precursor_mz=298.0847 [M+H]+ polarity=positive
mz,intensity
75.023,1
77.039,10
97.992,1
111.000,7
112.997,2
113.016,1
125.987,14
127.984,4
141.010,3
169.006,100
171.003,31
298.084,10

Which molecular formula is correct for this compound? C14H16ClNO4. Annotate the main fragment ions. 169.006 C8H6ClO2+, 141.010 C7H6ClO+, 125.987 C6H3ClO+, 111.000 C6H4Cl+, 77.039 C6H5+. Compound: 1-(2-chloro-4-methoxybenzoyl)piperidine-4-carboxylic acid. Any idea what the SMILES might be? Clc1cc(OC)ccc1C(=O)N1CCC(C(=O)O)CC1. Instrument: Bruker timsTOF Pro 2. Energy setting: stepped 20/40/60 eV. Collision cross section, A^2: 164.3.
